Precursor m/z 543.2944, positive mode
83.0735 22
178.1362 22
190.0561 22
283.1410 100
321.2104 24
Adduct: [2M+Na]+
Formula: C15H20N2O2
Smiles: CC(C)Oc1ccc(C(=O)NC2CC=CCC2)cn1
Instrument: Bruker timsTOF Pro 2
Collision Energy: 20/40/60 eV combined
Ccs: 297.6
